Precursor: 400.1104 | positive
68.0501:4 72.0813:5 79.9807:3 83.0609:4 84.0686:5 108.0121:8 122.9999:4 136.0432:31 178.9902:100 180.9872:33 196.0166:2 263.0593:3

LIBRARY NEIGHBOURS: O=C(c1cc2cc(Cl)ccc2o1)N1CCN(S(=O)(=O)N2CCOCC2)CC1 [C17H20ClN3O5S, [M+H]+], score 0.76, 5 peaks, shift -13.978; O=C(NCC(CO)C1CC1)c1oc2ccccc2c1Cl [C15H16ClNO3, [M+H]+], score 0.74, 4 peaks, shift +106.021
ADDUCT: [M+H]+
CANDIDATE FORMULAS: C17H16F3N3O5 (-2.7 ppm), C17H22ClN3O4S (+2.9 ppm), C11H22F4N3O4PS (+6.6 ppm), C23H17ClF3N (+7.4 ppm), C16H19FN3O6P (+9.0 ppm); 169 CHNOPSFCl formulas within 10 ppm
FORMULA: C17H22ClN3O4S
FRAGMENTS: 178.9902 C9H4ClO2+, 136.0432 C4H10NO2S+, 122.9999 C7H4Cl+, 108.0121 C2H6NO2S+, 84.0686 C4H8N2+, 83.0609 C4H7N2+, 72.0813 C4H10N+, 68.0501 C4H6N+
GROUPS: amide; sulfonamide; benzene ring; piperazine; furan; aryl chloride
SMILES: C1CN(C(=O)c2cc3cc(Cl)ccc3o2)CCN1S(=O)(=O)N(CC)CC
INSTRUMENT: Bruker timsTOF Pro 2
COLLISION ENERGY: 40 eV
CCS: 192.6
